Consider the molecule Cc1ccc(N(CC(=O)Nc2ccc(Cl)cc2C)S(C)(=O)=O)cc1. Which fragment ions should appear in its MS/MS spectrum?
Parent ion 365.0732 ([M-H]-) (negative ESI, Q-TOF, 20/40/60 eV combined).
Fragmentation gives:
> 78.986 [6.3] <CH3O2S->
> 106.066 [2.2] <C7H8N->
> 140.027 [38.6] <C7H7ClN->
> 184.044 [2.2] <C8H10NO2S->
> 224.039 [9.8] <C10H10NO3S->
> 269.084 [2.0] <C16H14ClN2->
> 285.081 [3.9] <C16H14ClN2O->
> 287.096 [100.0] <C16H16ClN2O->
> 365.072 [3.2] <C17H18ClN2O3S->
